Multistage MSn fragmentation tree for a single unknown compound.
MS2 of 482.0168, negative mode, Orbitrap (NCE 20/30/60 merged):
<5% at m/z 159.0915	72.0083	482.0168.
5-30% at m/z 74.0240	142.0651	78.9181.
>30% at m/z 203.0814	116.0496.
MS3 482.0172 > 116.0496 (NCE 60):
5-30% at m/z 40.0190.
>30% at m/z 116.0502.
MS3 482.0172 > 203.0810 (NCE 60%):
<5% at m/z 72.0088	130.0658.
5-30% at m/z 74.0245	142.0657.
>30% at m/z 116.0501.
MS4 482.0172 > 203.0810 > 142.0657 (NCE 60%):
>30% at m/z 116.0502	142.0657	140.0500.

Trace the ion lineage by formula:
C22H17BrN3O3S- -(C14H11BrN2O3S)-> C8H6N-
C22H17BrN3O3S- -(C11H6BrNOS)-> C11H11N2O2- -(CH3NO2)-> C10H8N-
{"adduct": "[M-H]-", "formula": "C22H18BrN3O3S", "smiles": "c1(-c2cccc(Br)c2)nc(CC(=O)NC(Cc2c[nH]c3ccccc23)C(=O)O)cs1"}
